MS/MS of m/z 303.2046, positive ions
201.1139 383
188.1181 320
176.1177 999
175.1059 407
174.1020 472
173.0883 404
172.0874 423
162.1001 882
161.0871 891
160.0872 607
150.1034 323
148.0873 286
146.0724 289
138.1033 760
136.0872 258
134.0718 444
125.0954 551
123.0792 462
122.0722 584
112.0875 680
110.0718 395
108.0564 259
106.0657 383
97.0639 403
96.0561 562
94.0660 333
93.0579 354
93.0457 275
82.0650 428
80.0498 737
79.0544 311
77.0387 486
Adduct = [M+H]+
Candidate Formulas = C11H23FN8O (-1.9 ppm), C14H22N8 (+1.9 ppm), C13H26F4N2O (-2.7 ppm), C11H26N8S (-9.2 ppm); 9 CHNOPSFCl formulas within 10 ppm
Formula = C14H22N8
Smiles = CC(C)c1n[nH]c(C2CN(c3nnnn3C)CC2C2CC2)n1
Instrument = Bruker timsTOF Pro 2
Collision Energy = 60 eV
Ccs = 170.4
